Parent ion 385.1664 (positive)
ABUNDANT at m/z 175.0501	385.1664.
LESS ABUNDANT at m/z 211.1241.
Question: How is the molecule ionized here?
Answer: [M+H]+
Question: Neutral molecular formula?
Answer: C20H21FN4O3
Question: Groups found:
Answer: amide; methoxy; aniline nitrogen; benzene ring; piperazine; imidazole; aryl fluoride
Question: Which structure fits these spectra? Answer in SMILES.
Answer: COc1cc(F)ccc1N1CCN(C(=O)c2ccc3[nH]c(=O)n(C)c3c2)CC1
Question: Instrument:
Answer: Orbitrap ID-X
Question: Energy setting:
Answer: 15% (normalized)
